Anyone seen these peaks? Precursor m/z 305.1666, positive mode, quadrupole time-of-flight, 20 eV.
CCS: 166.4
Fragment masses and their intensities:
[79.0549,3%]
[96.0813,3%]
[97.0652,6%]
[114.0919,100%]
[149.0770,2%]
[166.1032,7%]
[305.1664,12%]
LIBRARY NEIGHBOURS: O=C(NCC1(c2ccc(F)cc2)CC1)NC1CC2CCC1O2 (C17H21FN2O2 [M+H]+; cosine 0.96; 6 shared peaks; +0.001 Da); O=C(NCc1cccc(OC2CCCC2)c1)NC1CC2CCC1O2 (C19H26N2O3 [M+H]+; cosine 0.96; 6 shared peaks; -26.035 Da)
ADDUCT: [M+H]+
FORMULA: C17H21FN2O2
FRAGMENTS: 166.1032 C10H13FN+; 114.0919 C6H12NO+; 97.0652 C6H9O+
SMILES: O=C(NCC1(c2cccc(F)c2)CC1)NC1CC2CCC1O2
NAME: 3-{[1-(3-fluorophenyl)cyclopropyl]methyl}-1-{7-oxabicyclo[2.2.1]heptan-2-yl}urea
